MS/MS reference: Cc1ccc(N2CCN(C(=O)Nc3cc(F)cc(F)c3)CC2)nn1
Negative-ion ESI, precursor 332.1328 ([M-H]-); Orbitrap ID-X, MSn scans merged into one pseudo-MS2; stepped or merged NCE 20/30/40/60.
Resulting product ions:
128.0318/1000 = C6H4F2N-|88.0193/455 = C6H2N-|108.0567/355 = C5H6N3-|108.0256/243 = C6H3FN-|177.1139/242 = C9H13N4-|87.0114/211|332.1316/164 = C16H16F2N5O-|154.0111/81 = C7H2F2NO-|40.0191/63 = C2H2N-|86.0037/34 = C6N-|41.9984/34 = CNO-|134.0049/25 = C7HFNO-
